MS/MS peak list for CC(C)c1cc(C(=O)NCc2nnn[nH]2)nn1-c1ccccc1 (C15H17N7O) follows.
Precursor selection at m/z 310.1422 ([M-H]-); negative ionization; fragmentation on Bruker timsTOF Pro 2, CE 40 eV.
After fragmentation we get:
<pre>
92.052 Th / 0.427 <C6H6N->
116.050 Th / 0.062
158.098 Th / 0.020
185.108 Th / 1.000 <C12H13N2->
</pre>
